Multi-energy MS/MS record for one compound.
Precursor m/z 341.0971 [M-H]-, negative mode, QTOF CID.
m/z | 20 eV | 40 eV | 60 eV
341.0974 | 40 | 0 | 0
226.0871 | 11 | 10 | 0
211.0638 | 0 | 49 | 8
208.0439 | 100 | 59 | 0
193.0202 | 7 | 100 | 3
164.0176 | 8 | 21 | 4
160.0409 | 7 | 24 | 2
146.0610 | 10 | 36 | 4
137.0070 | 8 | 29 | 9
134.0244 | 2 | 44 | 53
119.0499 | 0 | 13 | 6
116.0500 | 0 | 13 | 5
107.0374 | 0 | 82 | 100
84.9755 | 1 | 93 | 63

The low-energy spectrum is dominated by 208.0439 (C10H10NO2S-), the high-energy spectrum by 107.0374 (C6H5NO-).
Fragments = 208.0439 C10H10NO2S-; 193.0202 C9H7NO2S-; 164.0176 C8H6NOS-; 160.0409 C9H6NO2-; 146.0610 C9H8NO-; 134.0244 C7H4NO2-; 119.0499 C8H7O-; 116.0500 C8H6N-
Formula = C18H18N2O3S
Smiles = c1ccccc1C(=O)N1CSCC1C(=O)Nc1ccc(OC)cc1
